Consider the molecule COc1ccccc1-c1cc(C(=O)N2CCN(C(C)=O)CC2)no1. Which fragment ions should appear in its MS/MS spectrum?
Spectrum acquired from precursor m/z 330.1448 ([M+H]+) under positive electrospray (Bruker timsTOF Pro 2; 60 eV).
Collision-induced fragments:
mz <- c(77.039, 89.039, 91.055, 113.071, 116.050, 130.053, 135.045, 142.053, 157.052, 158.049, 201.067, 202.052)
i <- c(194, 392, 282, 282, 787, 144, 1000, 203, 143, 394, 485, 422)
label <- c("C6H5+", "C7H5+", "C7H7+", "C5H9N2O+", "C8H6N+", NA, NA, "C9H6N2+", "C10H7NO+", "C9H6N2O+", "C11H9N2O2+", "C11H8NO3+")
